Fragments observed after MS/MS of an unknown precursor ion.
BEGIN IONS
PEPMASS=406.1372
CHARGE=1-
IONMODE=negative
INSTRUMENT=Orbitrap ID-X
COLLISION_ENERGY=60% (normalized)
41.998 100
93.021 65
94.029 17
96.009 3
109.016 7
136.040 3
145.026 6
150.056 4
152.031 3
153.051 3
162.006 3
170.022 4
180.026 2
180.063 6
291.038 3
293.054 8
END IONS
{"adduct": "[M-H]-", "formula": "C20H20F3N3O3", "smiles": "C(=O)(c1cncc(OC(C)C)c1)N1CCNC(=O)C1c1ccc(C(F)(F)F)cc1"}
